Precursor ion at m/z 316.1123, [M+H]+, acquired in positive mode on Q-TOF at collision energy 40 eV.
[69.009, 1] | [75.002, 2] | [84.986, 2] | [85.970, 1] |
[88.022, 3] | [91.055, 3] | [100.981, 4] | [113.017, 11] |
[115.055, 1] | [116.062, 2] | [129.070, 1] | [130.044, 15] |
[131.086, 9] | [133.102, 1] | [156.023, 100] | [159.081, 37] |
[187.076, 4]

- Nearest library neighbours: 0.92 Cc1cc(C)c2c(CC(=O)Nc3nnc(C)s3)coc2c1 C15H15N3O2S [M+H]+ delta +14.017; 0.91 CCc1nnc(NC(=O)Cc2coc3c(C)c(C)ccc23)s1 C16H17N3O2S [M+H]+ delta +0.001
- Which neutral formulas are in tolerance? C16H17N3O2S (+2.8 ppm), C11H17F4N3OS (+6.9 ppm), C11H15F2N7S (-8.7 ppm); 49 CHNOPSFCl formulas within 10 ppm
- Chemical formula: C16H17N3O2S
- What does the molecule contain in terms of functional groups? amide; benzene ring; furan
- Putative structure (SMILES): CCc1nnc(NC(=O)Cc2coc3cc(C)cc(C)c23)s1
